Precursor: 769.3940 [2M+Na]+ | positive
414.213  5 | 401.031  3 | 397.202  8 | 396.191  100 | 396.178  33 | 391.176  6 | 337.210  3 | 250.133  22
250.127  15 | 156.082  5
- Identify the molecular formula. C21H23N7
- Product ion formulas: 396.191 C21H23N7Na+, 156.082 C11H10N+
- functional_groups: benzene ring; pyrazole
- Resolved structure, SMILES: CCCc1c(NCc2nnnn2-c2ccccc2)cnn1-c1ccccc1C
- Instrument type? Bruker timsTOF Pro 2
- Collision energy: 40 eV
- Collision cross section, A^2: 277.9
